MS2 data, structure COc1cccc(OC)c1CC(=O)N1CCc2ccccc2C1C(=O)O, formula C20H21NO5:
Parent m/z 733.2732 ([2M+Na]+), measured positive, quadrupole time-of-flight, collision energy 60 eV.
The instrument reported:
strong (>30%): 219.064
medium (5-30%): 200.069 [C12H10NO2+] 334.142 [C19H21NNaO3+] 378.131 [C20H21NNaO5+]
weak (<5%): 132.081 [C9H10N+]
CCS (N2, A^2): 260.9
